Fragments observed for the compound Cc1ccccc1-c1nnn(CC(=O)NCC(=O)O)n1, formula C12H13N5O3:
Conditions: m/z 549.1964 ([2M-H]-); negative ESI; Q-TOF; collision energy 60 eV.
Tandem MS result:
m/z | 159.0674 | 131.0620 | 149.0707 | 132.0797 | 85.0402 | 116.0510 | 144.0540 | 188.0820 | 100.0035 | 84.0080 | 161.0718 | 74.0256 | 134.0584 | 91.0546 | 111.0235 | 132.0833 | 158.0757 | 158.0695
I(rel) | 1000 | 557 | 296 | 282 | 216 | 205 | 189 | 169 | 98 | 87 | 70 | 62 | 60 | 54 | 51 | 50 | 45 | 43
CCS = 228.6
